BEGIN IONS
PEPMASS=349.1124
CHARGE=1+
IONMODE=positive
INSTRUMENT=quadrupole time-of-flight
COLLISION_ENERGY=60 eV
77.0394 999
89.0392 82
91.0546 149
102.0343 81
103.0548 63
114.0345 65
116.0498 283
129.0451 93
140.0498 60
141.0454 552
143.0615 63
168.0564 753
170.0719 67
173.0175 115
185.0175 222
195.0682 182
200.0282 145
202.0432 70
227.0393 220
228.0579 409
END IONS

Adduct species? [M+H]+. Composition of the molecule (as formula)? C19H16N4OS. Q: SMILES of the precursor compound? c1ccc(OCCSc2ncnc3c2cnn3-c2ccccc2)cc1.
